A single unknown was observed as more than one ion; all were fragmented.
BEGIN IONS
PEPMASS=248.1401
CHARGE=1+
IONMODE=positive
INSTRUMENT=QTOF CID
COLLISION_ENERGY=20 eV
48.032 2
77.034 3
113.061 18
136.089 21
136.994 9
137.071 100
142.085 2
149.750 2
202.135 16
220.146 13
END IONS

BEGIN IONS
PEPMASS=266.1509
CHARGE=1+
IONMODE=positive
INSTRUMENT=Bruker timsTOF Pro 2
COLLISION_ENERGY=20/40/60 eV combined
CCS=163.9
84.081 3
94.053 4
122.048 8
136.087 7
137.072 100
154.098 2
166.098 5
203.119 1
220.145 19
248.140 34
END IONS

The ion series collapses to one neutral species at 265.1434 from 248.1401 as [M+H-H2O]+; 265.1436 from 266.1509 as [M+H]+.
FORMULA: C13H19N3O3
FRAGMENTS: from the [M+H]+ precursor, 248.140 C13H18N3O2+; 220.145 C12H18N3O+; 137.072 C7H9N2O+; 136.087 C7H10N3+; 122.048 C6H6N2O+
SMILES: CC(C)c1cc(C(=O)NCC2(C(=O)O)CCC2)n[nH]1
